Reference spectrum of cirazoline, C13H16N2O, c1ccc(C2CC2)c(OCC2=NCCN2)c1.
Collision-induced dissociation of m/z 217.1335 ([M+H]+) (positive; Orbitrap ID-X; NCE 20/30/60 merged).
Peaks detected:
| m/z | rel. int. | ion |
|---|---|---|
| 44.0494 | 117 | C2H6N+ |
| 54.0337 | 37 | C3H4N+ |
| 55.0415 | 144 | C3H5N+ |
| 84.0679 | 999 | C4H8N2+ |
| 85.0757 | 30 | C4H9N2+ |
| 217.1339 | 723 | C13H17N2O+ |
